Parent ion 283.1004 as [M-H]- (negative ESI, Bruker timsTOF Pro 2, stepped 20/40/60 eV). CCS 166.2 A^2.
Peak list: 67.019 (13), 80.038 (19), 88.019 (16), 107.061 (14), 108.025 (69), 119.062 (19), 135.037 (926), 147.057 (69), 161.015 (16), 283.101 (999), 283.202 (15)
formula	C15H13FN4O
groups	amide, nitrile, benzene ring, imidazole, aryl fluoride
smiles	N#Cc1cc(NC(=O)C2CCn3ccnc3C2)ccc1F
